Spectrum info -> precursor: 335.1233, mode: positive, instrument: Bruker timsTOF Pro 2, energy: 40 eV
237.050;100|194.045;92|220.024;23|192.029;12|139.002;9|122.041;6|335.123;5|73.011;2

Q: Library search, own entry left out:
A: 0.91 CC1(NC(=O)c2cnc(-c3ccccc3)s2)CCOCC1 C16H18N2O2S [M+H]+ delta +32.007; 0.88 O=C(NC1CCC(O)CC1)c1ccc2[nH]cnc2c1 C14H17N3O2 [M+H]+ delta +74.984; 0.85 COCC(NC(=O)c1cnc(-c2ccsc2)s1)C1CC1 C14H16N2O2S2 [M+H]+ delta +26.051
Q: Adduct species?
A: [M+H]+
Q: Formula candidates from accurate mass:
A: C17H16F6 (+1.2 ppm), C17H19FN2O2S (+2.7 ppm), C9H23N2O9P (+5.7 ppm), C9H16ClFN10O (-6.2 ppm); 78 CHNOPSFCl formulas within 10 ppm
Q: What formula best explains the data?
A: C17H19FN2O2S
Q: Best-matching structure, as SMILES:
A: Cc1nc(-c2ccc(F)cc2)sc1C(=O)NC1(CO)CCCC1
Q: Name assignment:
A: 2-(4-fluorophenyl)-N-[1-(hydroxymethyl)cyclopentyl]-4-methyl-1,3-thiazole-5-carboxamide
